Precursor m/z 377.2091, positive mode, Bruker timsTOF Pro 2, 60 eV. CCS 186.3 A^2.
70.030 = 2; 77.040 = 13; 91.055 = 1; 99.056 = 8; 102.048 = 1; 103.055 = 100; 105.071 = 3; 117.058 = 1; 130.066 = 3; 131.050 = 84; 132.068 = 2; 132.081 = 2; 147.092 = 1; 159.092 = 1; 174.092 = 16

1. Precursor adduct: [M+H]+
2. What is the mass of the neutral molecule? 376.2012
3. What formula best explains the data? C21H24N6O
4. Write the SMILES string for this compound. Cc1cccc(C)c1-n1nnnc1CN1CCNC(=O)CC1c1ccccc1
